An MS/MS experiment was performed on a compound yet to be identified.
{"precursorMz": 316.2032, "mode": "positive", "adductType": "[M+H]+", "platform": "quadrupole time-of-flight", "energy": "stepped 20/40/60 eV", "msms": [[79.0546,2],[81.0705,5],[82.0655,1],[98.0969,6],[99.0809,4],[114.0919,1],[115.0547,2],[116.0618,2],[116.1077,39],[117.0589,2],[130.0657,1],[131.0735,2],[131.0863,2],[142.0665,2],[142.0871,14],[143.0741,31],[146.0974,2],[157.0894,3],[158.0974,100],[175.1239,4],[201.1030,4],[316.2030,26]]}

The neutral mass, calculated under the [M+H]+ assumption, is 316.2032 - 1.0073 = 315.1959 Da.
10 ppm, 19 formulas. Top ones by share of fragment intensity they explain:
C9H27FN7O2P +3.6 ppm, 73%
C18H25N3O2 +4.0 ppm, 99%
C8H23F2N9O2 +5.2 ppm, 72%
C23H25N -8.8 ppm, 69%
C11H22FN9O +8.8 ppm, 47%
Fragment-based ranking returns C18H25N3O2; error = +4.0 ppm, RDBE = 8.
Reading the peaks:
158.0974 C11H12N+, loss of C7H14N2O2
143.0741 C10H9N+, loss of C8H17N2O2
142.0871 C7H12NO2+, loss of C11H14N2
116.1077 C6H14NO+, loss of C12H12N2O
98.0969 C6H12N+, loss of C12H14N2O2
Pieces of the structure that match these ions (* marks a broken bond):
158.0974 *CCc1c[nH]c2cc(C)ccc12
143.0741 *Cc1c[nH]c2cc(C)ccc12
142.0871 *C(=O)N1CCC(C)C1CO
116.1077 *N1CCC(C)C1CO
Final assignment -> 2-(hydroxymethyl)-3-methyl-N-[2-(6-methyl-1H-indol-3-yl)ethyl]pyrrolidine-1-carboxamide, C18H25N3O2, Cc1ccc2c(CCNC(=O)N3CCC(C)C3CO)c[nH]c2c1
